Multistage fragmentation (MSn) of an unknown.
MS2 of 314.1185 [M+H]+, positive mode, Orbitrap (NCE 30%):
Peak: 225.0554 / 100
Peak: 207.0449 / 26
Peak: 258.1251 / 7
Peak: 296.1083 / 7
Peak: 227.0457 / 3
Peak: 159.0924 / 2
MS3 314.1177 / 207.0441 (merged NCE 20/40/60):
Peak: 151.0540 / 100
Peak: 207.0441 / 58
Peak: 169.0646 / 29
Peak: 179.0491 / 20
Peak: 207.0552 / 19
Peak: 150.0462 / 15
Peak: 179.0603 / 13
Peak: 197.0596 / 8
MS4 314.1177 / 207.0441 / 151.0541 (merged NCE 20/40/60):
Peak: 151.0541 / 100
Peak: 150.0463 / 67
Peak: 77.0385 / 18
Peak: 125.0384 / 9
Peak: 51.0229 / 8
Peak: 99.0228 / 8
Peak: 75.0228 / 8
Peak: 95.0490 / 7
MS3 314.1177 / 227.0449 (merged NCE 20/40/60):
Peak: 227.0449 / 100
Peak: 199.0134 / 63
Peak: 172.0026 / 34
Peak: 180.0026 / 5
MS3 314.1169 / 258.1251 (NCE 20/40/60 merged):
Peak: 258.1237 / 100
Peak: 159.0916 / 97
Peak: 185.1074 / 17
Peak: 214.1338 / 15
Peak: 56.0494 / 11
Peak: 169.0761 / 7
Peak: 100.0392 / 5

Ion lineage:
C21H16NO2+, minus C7H9N gives C14H7O2+, minus C2O2 gives C12H7+
Q: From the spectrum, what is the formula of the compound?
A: C21H15NO2
Q: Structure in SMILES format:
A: Cc1cccc(NC(=O)c2cccc3c2C(=O)c2ccccc2-3)c1
